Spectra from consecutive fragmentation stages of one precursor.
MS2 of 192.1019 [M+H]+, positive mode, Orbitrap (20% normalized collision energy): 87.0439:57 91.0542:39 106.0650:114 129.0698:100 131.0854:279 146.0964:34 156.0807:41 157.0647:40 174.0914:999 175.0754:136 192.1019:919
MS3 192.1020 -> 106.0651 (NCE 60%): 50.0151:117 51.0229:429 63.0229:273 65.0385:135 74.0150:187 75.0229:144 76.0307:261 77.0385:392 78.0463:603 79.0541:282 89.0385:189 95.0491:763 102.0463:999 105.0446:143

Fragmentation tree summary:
C11H14NO2+ -(C4H6O2)-> C7H8N+
{"formula": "C11H13NO2", "smiles": "O=C(O)C1CCNC1c1ccccc1"}
